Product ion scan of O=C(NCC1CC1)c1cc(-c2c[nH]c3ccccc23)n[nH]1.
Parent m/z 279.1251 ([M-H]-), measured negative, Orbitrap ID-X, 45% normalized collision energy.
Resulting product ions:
data = {
    40.019: 2,
    65.014: 33,
    116.050: 22,
    141.045: 100,
    152.050: 12,
    153.058: 3,
    154.066: 10,
    182.072: 8,
    279.125: 5
}
